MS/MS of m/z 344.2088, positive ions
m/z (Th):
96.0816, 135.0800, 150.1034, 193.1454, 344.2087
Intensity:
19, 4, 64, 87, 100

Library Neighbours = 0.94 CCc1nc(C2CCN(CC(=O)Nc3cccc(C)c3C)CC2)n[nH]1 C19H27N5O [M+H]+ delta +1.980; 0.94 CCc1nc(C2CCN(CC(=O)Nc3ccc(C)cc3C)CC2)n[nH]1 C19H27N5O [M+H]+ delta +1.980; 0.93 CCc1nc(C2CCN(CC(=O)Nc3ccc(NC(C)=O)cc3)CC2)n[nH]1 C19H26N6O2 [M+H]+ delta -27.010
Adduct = [M+H]+
Candidate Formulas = C18H25N5O2 (+2.0 ppm), C10H30ClN9S (-5.3 ppm), C13H31FN3O4P (-6.1 ppm), C18H30FNO2S (+9.9 ppm); 29 CHNOPSFCl formulas within 10 ppm
Formula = C18H25N5O2
Fragments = 193.1454 C10H17N4+, 150.1034 C8H12N3+, 96.0816 C6H10N+
Groups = amide; methoxy; tertiary amine; benzene ring; piperidine
Smiles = CCc1nc(C2CCN(CC(=O)Nc3ccc(OC)cc3)CC2)n[nH]1
Instrument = Bruker timsTOF Pro 2
Collision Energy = 20/40/60 eV combined
Ccs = 189.0
